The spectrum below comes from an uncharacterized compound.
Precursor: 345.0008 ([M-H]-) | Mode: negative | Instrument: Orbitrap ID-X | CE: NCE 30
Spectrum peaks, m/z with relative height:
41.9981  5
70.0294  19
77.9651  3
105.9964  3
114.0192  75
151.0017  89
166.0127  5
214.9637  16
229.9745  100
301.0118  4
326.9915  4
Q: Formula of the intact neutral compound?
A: C12H11FN2O5S2
Q: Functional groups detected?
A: carboxylic acid, amide, sulfonamide, benzene ring, thiophene, aryl fluoride
Q: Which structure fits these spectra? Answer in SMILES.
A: NC(=O)CC(NS(=O)(=O)c1cc2cc(F)ccc2s1)C(=O)O
Q: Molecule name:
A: (2S)-3-carbamoyl-2-(5-fluoro-1-benzothiophene-2-sulfonamido)propanoic acid
